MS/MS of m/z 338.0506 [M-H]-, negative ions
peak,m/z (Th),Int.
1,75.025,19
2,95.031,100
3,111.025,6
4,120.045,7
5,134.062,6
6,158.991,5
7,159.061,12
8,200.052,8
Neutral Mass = 339.0577
Formula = C15H14FNO5S
Fragments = 120.045 C7H6NO-; 111.025 C6H4FO-; 95.031 C6H4F-
Smiles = CCN(c1cccc(O)c1)S(=O)(=O)c1cc(F)cc(C(=O)O)c1
Instrument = Bruker timsTOF Pro 2
Collision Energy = 60 eV
Ccs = 166.8
